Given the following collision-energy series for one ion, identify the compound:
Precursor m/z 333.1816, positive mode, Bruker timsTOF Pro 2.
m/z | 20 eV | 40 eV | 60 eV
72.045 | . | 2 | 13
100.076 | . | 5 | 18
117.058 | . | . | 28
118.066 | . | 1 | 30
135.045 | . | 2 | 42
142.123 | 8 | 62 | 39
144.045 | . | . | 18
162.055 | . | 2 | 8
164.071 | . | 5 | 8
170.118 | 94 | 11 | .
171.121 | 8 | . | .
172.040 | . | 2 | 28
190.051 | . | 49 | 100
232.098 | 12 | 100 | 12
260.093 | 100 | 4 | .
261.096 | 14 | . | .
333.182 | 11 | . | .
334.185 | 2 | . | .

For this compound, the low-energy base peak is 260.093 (C14H14NO4+) and the high-energy base peak is 190.051 (C10H8NO3+).
Ion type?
[M+H]+
Which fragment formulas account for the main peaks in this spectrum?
260.093 C14H14NO4+, 232.098 C13H14NO3+, 190.051 C10H8NO3+, 172.040 C10H6NO2+, 170.118 C9H16NO2+, 144.045 C9H6NO+, 142.123 C8H16NO+, 135.045 C8H7O2+
Which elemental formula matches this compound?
C18H24N2O4
Predicted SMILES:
CCN(CC)C(=O)CCCC(=O)N1Cc2ccc(C(=O)O)cc2C1
